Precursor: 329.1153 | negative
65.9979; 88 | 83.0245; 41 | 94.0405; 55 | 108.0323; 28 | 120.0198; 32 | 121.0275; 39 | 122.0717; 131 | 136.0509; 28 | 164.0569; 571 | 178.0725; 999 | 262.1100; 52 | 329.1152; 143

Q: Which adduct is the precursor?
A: [M-H]-
Q: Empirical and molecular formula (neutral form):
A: C15H15FN6O2
Q: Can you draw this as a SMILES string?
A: CCn1nnc2c(=O)n(CC(=O)NCc3ccc(F)cc3)cnc21
Q: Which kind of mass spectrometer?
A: Orbitrap ID-X
Q: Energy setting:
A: NCE 30
